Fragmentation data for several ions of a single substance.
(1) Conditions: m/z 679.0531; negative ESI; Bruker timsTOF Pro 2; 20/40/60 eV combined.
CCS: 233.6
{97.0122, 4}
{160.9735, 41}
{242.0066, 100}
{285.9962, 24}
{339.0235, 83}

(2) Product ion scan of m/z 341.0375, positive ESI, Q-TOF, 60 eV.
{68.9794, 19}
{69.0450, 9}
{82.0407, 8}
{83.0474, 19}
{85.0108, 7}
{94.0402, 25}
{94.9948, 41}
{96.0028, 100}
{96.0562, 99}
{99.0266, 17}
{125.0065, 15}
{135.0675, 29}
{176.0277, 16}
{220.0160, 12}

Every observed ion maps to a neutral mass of 340.0302 from 679.0531 as [2M-H]-; 340.0302 from 341.0375 as [M+H]+.
{"formula": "C12H12N4O4S2", "fragments": "from the [M+H]+ precursor, 135.0675 C6H7N4+; 96.0562 C4H6N3+; 96.0028 C5H4S+; 94.9948 C5H3S+; 94.0402 C4H4N3+", "smiles": "Cc1sc(C(=O)O)cc1S(=O)(=O)Nc1ccn(CCC#N)n1", "name": "4-{[1-(2-cyanoethyl)-1H-pyrazol-3-yl]sulfamoyl}-5-methylthiophene-2-carboxylic acid"}
